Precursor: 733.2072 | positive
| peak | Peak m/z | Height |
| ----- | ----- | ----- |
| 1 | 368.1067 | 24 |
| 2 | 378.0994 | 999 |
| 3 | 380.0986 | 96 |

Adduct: [2M+Na]+
What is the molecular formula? C16H21NO6S
Instrument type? Bruker timsTOF Pro 2
Energy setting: 40 eV
Collision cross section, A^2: 258.2
